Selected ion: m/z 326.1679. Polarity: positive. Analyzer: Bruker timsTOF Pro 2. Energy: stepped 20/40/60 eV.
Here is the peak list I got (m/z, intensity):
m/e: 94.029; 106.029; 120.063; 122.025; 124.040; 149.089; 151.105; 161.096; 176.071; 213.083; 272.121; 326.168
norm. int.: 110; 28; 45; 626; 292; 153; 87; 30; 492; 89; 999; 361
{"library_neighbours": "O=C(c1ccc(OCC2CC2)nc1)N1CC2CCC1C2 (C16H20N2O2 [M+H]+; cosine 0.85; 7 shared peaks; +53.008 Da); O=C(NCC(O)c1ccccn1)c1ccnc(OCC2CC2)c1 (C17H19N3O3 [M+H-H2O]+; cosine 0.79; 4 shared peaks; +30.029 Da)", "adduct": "[M+H]+", "neutral_mass": "325.1602", "formula": "C16H21F2N3O2", "fragments": "272.121 C12H16F2N3O2+; 176.071 C10H10NO2+; 151.105 C6H13F2N2+; 149.089 C6H11F2N2+; 124.040 C6H6NO2+; 122.025 C6H4NO2+; 120.063 C5H8F2N+", "smiles": "O(CC1CC1)c1ccc(C(=O)N2CCN(CC(F)F)CC2)cn1"}
